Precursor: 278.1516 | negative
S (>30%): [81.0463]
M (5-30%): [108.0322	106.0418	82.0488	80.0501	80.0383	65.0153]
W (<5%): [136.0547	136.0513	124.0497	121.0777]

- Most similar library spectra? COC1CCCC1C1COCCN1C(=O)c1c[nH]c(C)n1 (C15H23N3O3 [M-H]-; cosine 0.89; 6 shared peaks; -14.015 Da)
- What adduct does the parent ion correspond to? [M-H]-
- Determine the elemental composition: C14H21N3O3
- Fragment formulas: 108.0322 C5H4N2O-; 81.0463 C4H5N2-; 80.0501 C5H6N-
- Elucidated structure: Cc1c(C(=O)N2CCC(C(=O)O)C2)cnn1C(C)(C)C
- Instrument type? Bruker timsTOF Pro 2
- CE: 60 eV
- Collision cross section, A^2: 173.5
